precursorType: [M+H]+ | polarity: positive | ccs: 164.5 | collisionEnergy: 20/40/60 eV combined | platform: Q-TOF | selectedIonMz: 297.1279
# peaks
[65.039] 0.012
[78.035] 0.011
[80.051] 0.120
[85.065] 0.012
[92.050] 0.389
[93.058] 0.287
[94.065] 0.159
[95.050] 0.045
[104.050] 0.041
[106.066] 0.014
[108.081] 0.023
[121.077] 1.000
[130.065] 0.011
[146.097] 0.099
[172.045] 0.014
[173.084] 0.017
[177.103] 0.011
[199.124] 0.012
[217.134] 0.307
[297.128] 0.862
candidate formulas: C11H21FN2O4S (+0.1 ppm), C10H19F2N4O2P (-2.5 ppm), C14H20N2O3S (+3.9 ppm), C17H16F4 (+6.1 ppm), C15H21O4P (+9.7 ppm); 35 CHNOPSFCl formulas within 10 ppm
formula: C14H20N2O3S
rdbe: 6
groups: amide, sulfone, pyridine
smiles: CN(Cc1cccnc1)C(=O)C1(S(C)(=O)=O)CCCC1
